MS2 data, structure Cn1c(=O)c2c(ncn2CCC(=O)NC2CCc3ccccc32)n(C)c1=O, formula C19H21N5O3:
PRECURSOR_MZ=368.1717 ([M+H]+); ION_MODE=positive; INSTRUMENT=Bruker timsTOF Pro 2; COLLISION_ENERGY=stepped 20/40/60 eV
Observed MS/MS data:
# + (0-5%)
230.028 72.044 [C3H6NO+] 193.072 [C8H9N4O2+]
# ++ (5-30%)
252.109 [C10H14N5O3+] 115.055 [C9H7+] 235.083 [C10H11N4O3+] 181.073 [C7H9N4O2+] 91.054 [C7H7+] 368.172 [C19H22N5O3+]
# +++ (30-100%)
117.070 [C9H9+]
Collision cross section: 187.0
